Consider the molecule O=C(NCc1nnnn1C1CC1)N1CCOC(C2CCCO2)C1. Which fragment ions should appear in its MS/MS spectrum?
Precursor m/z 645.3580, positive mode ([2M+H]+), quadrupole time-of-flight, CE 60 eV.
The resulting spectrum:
medium (5-30%)	71.0497 [C4H7O+] / 97.0639 [C6H9O+] / 107.0237 [C5H3N2O+] / 114.0544 [C5H8NO2+] / 158.1283
tall (above 30% of base peak)	158.1188 [C8H16NO2+]
